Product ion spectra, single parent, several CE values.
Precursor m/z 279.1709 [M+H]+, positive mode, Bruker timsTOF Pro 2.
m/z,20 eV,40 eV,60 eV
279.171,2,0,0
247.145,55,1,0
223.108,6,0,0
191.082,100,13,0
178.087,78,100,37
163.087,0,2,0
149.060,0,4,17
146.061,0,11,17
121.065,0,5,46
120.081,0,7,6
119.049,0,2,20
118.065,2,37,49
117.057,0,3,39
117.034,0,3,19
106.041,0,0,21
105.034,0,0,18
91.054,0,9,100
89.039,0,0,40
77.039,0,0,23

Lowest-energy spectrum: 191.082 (C10H11N2O2+) on top. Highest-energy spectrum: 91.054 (C7H7+) on top.
What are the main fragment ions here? 247.145 C14H19N2O2+, 191.082 C10H11N2O2+, 178.087 C10H12NO2+, 149.060 C9H9O2+, 146.061 C9H8NO+, 121.065 C8H9O+, 119.049 C8H7O+, 118.065 C8H8N+
What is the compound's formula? C15H22N2O3
Proposed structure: C(C)(C)(C)NC(=O)CNc1cc(C(=O)OC)ccc1C
